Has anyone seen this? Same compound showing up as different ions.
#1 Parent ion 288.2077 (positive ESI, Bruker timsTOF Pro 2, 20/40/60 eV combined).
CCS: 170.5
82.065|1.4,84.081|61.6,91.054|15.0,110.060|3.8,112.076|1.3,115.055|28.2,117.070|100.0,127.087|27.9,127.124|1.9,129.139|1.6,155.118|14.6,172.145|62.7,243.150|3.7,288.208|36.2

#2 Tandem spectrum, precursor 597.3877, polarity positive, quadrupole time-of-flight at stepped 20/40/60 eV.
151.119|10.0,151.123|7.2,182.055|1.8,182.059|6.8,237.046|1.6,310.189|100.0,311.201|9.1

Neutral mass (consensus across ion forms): 287.2004 from 288.2077 as [M+H]+; 287.1992 from 597.3877 as [2M+Na]+
1. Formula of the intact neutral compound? C17H25N3O
2. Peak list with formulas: from the [M+H]+ precursor, 172.145 C8H18N3O+; 127.087 C6H11N2O+; 117.070 C9H9+; 115.055 C9H7+; 84.081 C5H10N+
3. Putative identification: N-(2,3-dihydro-1H-inden-1-yl)-3-(dimethylamino)piperidine-1-carboxamide
4. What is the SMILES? CN(C)C1CCCN(C(=O)NC2CCc3ccccc32)C1
